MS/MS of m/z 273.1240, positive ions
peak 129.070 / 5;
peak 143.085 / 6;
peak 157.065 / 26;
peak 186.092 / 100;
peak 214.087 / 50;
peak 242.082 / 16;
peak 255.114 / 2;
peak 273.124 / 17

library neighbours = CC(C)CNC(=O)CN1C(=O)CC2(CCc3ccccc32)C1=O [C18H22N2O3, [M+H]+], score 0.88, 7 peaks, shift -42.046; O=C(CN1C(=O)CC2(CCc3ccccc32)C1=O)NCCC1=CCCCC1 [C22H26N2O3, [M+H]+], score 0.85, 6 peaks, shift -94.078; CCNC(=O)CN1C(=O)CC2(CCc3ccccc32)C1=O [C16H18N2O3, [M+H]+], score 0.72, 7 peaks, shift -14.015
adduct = [M+H]+
formula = C15H16N2O3
neutral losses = CH5N (methylamine) to 242.082
smiles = CNC(=O)CN1C(=O)CC2(CCc3ccccc32)C1=O
instrument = Bruker timsTOF Pro 2
collision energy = 20 eV
ccs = 161.7
